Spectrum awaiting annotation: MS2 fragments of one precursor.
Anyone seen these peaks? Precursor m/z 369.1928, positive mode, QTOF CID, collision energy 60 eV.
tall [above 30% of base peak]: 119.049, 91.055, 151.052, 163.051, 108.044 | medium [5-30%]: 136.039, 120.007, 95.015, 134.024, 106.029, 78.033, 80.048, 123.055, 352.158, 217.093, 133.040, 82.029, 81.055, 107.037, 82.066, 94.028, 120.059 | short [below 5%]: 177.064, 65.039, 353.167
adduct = [M+H]+
formula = C20H24N4O3
groups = amide; benzene ring; piperidine
smiles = Cc1ccc(C(=O)NC2CCN(C(=O)c3cc(C(N)=O)cn3C)CC2)cc1
